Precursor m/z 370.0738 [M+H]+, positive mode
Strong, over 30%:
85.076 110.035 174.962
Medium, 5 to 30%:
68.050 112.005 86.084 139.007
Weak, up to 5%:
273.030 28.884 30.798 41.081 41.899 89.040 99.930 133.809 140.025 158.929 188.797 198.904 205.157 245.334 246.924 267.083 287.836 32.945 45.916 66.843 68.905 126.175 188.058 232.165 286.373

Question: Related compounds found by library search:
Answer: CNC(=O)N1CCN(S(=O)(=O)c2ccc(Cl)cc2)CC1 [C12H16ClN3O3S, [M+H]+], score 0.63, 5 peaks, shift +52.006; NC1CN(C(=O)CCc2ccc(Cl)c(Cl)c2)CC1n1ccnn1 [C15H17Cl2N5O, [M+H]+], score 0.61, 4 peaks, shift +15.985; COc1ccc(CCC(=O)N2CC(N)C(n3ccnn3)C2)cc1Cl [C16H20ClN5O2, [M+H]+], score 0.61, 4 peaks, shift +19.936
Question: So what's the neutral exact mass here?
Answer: 369.0662
Question: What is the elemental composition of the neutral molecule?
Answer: C14H16ClN5O3S
Question: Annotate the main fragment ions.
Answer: 174.962 C6H4ClO2S+, 110.035 C4H4N3O+, 85.076 C4H9N2+
Question: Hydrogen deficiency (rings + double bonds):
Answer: 9
Question: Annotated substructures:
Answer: sulfonamide; urea; benzene ring; piperazine; pyrazole; aryl chloride
Question: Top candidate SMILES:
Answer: c1n[nH]cc1NC(=O)N1CCN(S(=O)(=O)c2ccccc2Cl)CC1
Question: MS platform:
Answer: Bruker timsTOF Pro 2
Question: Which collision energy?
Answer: 40 eV
Question: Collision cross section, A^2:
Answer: 240.5
